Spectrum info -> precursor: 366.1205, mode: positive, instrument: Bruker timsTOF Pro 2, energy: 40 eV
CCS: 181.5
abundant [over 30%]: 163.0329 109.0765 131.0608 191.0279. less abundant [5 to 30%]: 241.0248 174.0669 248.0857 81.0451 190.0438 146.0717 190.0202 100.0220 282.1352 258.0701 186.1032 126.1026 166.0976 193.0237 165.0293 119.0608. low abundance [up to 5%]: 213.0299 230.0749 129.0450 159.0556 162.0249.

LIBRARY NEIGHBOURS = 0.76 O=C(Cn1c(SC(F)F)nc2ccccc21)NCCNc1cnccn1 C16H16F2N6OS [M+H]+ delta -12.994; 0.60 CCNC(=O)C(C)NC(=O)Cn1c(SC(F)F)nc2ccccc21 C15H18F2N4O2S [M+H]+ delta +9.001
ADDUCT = [M+H]+
NEUTRAL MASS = 365.1122
FORMULA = C16H17F2N5OS
RDBE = 10
SMILES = CC(Cn1cccn1)NC(=O)Cn1c(SC(F)F)nc2ccccc21
NAME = 2-{2-[(difluoromethyl)sulfanyl]-1H-1,3-benzodiazol-1-yl}-N-[1-(1H-pyrazol-1-yl)propan-2-yl]acetamide
